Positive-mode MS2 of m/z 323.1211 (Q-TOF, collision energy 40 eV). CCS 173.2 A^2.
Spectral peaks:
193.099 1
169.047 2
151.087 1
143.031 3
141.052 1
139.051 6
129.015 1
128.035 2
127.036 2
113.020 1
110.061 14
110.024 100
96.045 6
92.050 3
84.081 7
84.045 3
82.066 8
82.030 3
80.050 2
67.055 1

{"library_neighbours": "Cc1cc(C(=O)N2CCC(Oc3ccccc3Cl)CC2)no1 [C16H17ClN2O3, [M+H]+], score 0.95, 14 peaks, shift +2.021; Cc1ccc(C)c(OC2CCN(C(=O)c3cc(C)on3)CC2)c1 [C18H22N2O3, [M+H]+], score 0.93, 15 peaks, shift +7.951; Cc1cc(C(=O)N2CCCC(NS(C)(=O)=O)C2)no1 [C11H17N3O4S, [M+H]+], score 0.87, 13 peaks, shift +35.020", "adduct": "[M+H]+", "neutral_mass": "322.1129", "candidate_formulas": "C7H18F3N6O3P (+2.5 ppm), C16H16F2N2O3 (+2.9 ppm), C17H23O2PS (-5.6 ppm); 61 CHNOPSFCl formulas within 10 ppm", "formula": "C16H16F2N2O3", "fragments": "143.031 C7H5F2O+; 84.081 C5H10N+; 82.066 C5H8N+", "diagnostic_ions": "84.081 = tetrahydropyridinium (piperidine type)", "groups": "amide, benzene ring, piperidine, aryl fluoride", "smiles": "Cc1cc(C(=O)N2CCC(Oc3ccc(F)cc3F)CC2)no1"}
